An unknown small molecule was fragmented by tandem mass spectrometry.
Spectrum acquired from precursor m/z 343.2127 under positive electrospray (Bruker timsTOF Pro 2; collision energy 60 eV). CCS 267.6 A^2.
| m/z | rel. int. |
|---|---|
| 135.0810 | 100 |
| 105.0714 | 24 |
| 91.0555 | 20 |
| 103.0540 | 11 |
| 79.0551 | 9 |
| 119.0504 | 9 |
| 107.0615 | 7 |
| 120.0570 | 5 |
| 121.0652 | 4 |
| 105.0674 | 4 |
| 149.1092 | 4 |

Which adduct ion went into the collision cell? [M+H]+. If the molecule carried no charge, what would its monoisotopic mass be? 342.2056. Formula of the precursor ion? C19H27N4O2+. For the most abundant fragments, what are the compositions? 135.0810 C9H11O+; 105.0714 C8H9+; 91.0555 C7H7+. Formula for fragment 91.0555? C7H7+. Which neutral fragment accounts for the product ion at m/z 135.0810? C10H16N4O. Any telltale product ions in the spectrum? 121.0652 = methoxybenzyl; 91.0555 = benzyl/tropylium. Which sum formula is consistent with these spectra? C19H26N4O2. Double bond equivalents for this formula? 9. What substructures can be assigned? methoxy; urea; benzene ring; pyrrolidine; pyrazole. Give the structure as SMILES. N(Cc1ccc(OC)c(C)c1)C(=O)N1CCC(Cc2cnn(C)c2)C1.
